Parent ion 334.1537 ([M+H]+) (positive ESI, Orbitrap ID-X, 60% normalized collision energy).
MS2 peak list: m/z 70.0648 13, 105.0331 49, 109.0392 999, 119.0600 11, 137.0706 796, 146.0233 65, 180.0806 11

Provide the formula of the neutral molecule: C20H19N3O2. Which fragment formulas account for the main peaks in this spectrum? 146.0233 C8H4NO2+, 137.0706 C7H9N2O+, 109.0392 C5H5N2O+, 105.0331 C7H5O+.
